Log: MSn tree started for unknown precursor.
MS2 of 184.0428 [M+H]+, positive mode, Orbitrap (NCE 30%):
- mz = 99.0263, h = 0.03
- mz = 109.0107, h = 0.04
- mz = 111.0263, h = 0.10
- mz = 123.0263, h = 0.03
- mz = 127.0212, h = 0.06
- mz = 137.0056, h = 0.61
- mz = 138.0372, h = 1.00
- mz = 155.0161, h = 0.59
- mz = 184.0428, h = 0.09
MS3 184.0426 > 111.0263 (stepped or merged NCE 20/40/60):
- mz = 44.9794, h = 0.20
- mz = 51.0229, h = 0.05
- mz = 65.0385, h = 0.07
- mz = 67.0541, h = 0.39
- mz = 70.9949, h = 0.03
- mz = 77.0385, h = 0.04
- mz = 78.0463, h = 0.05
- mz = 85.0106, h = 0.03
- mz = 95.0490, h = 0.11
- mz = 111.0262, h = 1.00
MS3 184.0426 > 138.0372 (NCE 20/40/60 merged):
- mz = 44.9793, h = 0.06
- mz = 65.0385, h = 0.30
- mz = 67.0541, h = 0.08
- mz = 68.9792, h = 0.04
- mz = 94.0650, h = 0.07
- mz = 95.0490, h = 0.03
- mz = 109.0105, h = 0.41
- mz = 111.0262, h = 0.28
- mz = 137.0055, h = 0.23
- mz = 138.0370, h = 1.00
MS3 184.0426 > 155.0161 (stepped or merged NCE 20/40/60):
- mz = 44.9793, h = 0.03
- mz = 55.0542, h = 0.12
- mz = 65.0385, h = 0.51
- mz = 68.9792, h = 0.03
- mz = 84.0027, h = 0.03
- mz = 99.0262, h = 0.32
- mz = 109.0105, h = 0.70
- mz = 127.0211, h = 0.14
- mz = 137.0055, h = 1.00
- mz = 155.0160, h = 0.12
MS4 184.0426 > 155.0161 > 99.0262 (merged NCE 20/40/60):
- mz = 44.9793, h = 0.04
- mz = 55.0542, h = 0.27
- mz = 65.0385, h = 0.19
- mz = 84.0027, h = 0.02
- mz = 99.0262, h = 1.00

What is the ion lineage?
C8H10NO2S+ -(C2H3NO2)-> C6H7S+
C8H10NO2S+ -(CH2O2)-> C7H8NS+
C8H10NO2S+ -(CH3N)-> C7H7O2S+ -(C2O2)-> C5H7S+
Q: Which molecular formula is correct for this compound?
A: C8H9NO2S
Q: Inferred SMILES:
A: O=C(O)C1NCCc2sccc21
